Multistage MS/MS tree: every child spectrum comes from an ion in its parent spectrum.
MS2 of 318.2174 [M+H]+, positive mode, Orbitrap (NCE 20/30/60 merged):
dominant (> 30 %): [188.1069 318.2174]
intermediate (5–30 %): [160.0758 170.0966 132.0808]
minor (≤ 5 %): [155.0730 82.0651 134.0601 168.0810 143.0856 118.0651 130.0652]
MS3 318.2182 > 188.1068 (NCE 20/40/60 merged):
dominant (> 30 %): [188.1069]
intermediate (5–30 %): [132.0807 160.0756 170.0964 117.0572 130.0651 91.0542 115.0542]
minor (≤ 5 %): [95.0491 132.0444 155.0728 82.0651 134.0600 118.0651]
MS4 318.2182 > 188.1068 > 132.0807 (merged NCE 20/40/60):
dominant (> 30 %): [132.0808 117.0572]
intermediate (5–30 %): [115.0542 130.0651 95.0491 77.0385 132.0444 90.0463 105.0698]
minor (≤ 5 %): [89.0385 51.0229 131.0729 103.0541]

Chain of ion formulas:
C18H28N3O2+ -(C6H14N2O)-> C12H14NO+ -(C3H4O)-> C9H10N+
FORMULA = C18H27N3O2
SMILES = CN1CCOC(CNC(=O)c2ccccc2N2CCCCC2)C1
